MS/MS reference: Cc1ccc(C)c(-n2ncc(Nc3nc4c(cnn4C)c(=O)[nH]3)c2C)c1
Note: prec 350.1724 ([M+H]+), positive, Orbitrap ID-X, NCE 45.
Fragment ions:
105.0695; 314
106.0648; 1000
120.0804; 316
146.0960; 484
149.0454; 637
185.1070; 436
229.0833; 476
318.1225; 810
